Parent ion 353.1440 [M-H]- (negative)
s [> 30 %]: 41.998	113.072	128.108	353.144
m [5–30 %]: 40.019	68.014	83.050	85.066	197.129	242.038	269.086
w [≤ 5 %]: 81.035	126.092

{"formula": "C18H24ClFN2O2", "precursor_ion": "C18H23ClFN2O2-", "fragments": "128.108 C7H14NO-; 113.072 C5H9N2O-; 41.998 CNO-", "groups": "alcohol, urea, benzene ring, aryl fluoride, aryl chloride", "smiles": "CN(CC1(O)CCCC1)C(=O)NC1CC(c2ccc(F)c(Cl)c2)C1", "instrument": "Orbitrap ID-X, MSn scans merged into one pseudo-MS2", "collision_energy": "NCE 20/30/40/60 merged"}
